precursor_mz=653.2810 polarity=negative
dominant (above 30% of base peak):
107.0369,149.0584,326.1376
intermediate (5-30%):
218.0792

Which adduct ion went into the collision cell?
[2M-H]-
Neutral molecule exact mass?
327.1444
Proposed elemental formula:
C15H17N7O2
Which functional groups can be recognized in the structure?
amide, alcohol, benzene ring
Compound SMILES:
Cc1nc(C(=O)NC(CO)Cc2ccccc2)nn1-c1nnc[nH]1
Record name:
N-(1-hydroxy-3-phenylpropan-2-yl)-5-methyl-1-(4H-1,2,4-triazol-3-yl)-1H-1,2,4-triazole-3-carboxamide
Instrument:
Bruker timsTOF Pro 2
Energy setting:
60 eV
CCS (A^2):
248.9
